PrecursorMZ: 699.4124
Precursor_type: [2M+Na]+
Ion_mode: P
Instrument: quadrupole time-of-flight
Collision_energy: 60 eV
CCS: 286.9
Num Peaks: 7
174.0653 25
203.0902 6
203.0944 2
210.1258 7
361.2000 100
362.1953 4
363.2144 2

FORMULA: C20H26N4O
GROUPS: urea; benzene ring; pyrazole
SMILES: Cc1cc(C)cc(C2=CCN(C(=O)Nc3ccn(C(C)C)n3)CC2)c1
